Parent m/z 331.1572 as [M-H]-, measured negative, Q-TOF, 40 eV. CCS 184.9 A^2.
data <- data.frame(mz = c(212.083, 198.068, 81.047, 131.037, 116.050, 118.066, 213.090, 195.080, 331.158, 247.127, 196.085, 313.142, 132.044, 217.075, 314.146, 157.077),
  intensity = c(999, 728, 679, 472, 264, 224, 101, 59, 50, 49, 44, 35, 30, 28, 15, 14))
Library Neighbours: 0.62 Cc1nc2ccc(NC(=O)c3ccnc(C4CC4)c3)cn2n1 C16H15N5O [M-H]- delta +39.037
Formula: C20H20N4O
Fragments: 212.083 C12H10N3O-; 198.068 C11H8N3O-; 118.066 C8H8N-; 116.050 C8H6N-; 81.047 C4H5N2-
Rdbe: 13
Smiles: c12ccccc1CCN2Cc1ccccc1NC(=O)c1cc(C)n[nH]1
Name: N-{2-[(2,3-dihydro-1H-indol-1-yl)methyl]phenyl}-3-methyl-1H-pyrazole-5-carboxamide
